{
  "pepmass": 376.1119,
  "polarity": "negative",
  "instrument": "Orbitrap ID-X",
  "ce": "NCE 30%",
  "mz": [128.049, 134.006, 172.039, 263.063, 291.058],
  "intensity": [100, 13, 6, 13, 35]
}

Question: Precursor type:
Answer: [M-H]-
Question: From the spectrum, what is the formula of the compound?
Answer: C21H19N3O2S
Question: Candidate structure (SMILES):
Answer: CC(C)NC(=O)Cn1cc(C(=O)c2cc3cccnc3s2)c2ccccc21
